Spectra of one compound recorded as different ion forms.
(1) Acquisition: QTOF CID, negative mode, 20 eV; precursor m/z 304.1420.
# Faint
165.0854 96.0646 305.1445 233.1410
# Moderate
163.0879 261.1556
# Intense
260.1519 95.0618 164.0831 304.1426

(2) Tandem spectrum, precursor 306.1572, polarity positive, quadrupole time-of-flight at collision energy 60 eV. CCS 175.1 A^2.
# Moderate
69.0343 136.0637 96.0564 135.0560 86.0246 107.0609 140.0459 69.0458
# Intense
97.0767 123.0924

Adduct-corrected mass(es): 305.1493 from 304.1420 as [M-H]-; 305.1499 from 306.1572 as [M+H]+.
1. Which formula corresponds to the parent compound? C14H19N5O3
2. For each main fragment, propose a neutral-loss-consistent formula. from the [M-H]- precursor, 260.1519 C13H18N5O-; 164.0831 C8H10N3O-; 163.0879 C9H11N2O-; 95.0618 C5H7N2-
3. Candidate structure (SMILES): Cc1cc(C)n(C(C)CC(=O)Nc2cnn(CC(=O)O)c2)n1
